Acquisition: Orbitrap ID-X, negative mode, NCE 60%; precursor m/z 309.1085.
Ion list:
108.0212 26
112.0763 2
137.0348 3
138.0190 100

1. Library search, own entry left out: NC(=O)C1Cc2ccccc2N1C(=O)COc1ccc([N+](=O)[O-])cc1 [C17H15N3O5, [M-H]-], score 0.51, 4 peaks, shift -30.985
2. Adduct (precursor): [M-H]-
3. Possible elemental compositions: C15H16F6 (+0.5 ppm), C9H18F4N2O5 (+1.9 ppm), C15H19FN2O2S (+2.1 ppm), C14H18N2O6 (-2.3 ppm), C13H24FO3PS (-3.2 ppm); 20 CHNOPSFCl formulas within 5 ppm
4. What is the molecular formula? C14H18N2O6
5. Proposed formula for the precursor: C14H17N2O6-
6. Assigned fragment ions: 138.0190 C6H4NO3-; 108.0212 C6H4O2-
7. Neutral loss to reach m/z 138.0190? C8H13NO3
8. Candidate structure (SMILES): CC(C)(CCC(=O)O)NC(=O)COc1ccc([N+](=O)[O-])cc1
